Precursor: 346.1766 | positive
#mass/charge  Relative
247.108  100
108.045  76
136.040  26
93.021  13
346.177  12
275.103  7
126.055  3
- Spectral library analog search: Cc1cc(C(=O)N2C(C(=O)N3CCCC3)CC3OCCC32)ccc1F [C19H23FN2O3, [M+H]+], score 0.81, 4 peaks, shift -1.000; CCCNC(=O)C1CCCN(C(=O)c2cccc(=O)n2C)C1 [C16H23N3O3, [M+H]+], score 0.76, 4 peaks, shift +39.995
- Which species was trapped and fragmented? [M+H]+
- So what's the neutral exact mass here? 345.1689
- Which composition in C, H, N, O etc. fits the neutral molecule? C18H23N3O4
- Identify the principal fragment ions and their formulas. 247.108 C13H15N2O3+, 136.040 C7H6NO2+, 108.045 C6H6NO+
- Groups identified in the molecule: amide; methoxy; pyridine; pyrrolidine
- Assigned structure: COc1cccc(C(=O)N2C(C(=O)N3CCCC3)CC3OCCC32)n1
- Which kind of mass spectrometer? Bruker timsTOF Pro 2
- Which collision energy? stepped 20/40/60 eV
- Collision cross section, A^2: 178.5
